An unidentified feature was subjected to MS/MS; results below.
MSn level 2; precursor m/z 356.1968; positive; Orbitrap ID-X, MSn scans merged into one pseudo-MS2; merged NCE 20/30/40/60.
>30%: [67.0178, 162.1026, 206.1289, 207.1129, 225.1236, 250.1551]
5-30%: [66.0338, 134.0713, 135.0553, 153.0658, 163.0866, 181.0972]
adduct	[M+H]+
formula	C20H25N3O3
smiles	C1(C)OC(C)Cc2c(C(=O)N3CCOc4ccccc4C3)nn(CC)c21
